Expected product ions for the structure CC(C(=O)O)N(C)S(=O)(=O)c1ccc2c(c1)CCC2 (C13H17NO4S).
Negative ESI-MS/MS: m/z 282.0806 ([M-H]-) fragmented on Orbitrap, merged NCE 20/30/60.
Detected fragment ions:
**small, up to 5%** 64.970 93.996 133.065 146.097
**medium, 5 to 30%** 210.059 282.080
**large, over 30%** 63.962 181.032
